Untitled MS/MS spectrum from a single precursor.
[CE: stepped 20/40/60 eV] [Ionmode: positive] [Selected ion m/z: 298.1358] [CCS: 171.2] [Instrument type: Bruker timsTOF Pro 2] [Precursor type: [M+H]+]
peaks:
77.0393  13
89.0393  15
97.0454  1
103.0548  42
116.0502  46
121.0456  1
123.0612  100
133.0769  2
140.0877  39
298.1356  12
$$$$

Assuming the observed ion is [M+H]+, M is 298.1358 - 1.0073 = 297.1285 Da.
Accurate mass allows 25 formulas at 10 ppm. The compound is C17H16FN3O (+2.6 ppm, 11 rings plus double bonds).
The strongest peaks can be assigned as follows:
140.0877 C8H11FN+, loss of C9H6N2O
123.0612 C8H8F+, loss of C9H9N3O
Everything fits N#Cc1ccc(CNC(=O)NCCc2cccc(F)c2)cc1, a C17H16FN3O molecule.
